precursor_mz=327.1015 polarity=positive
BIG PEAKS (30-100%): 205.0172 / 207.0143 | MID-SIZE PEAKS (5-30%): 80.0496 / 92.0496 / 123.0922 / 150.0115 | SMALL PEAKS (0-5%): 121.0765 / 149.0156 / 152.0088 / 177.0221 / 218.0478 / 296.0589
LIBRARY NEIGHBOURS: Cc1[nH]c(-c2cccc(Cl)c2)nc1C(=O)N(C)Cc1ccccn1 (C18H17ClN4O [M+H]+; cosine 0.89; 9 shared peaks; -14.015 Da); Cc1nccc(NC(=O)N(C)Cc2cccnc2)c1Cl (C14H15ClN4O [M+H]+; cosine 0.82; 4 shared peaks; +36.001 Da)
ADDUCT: [M+H]+
CANDIDATE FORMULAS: C7H15F5N6OS (-1.8 ppm), C17H15ClN4O (+2.4 ppm), C17H17F3OS (-3.1 ppm), C13H19N4O2PS (-7.4 ppm), C11H14N6O6 (-10.0 ppm); 76 CHNOPSFCl formulas within 10 ppm
FORMULA: C17H15ClN4O
GROUPS: amide; benzene ring; pyridine; pyrazole; aryl chloride
SMILES: c1(-c2ccc(Cl)cc2)cc(C(=O)N(C)Cc2ccccn2)[nH]n1
NAME: 3-(4-chlorophenyl)-N-methyl-N-[(pyridin-2-yl)methyl]-1H-pyrazole-5-carboxamide
INSTRUMENT: Bruker timsTOF Pro 2
COLLISION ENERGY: 40 eV
CCS: 180.9
